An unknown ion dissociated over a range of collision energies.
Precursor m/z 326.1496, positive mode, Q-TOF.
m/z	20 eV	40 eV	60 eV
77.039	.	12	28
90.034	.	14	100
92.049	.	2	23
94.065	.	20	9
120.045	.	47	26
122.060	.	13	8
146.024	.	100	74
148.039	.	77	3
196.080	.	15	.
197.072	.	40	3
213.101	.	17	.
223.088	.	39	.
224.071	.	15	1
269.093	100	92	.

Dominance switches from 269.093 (C15H13N2O3+) to 90.034 (C6H4N+) across the collision energy range.
Which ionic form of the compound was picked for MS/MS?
[M+H]+
Annotate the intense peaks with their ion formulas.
269.093 C15H13N2O3+, 224.071 C14H10NO2+, 223.088 C14H11N2O+, 213.101 C13H13N2O+, 197.072 C12H9N2O+, 148.039 C8H6NO2+, 146.024 C8H4NO2+, 122.060 C7H8NO+
Q: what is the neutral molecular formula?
C18H19N3O3
Any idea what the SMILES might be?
O=C(NC1CC1)c1ccccc1NC(=O)c1noc2c1CCCC2
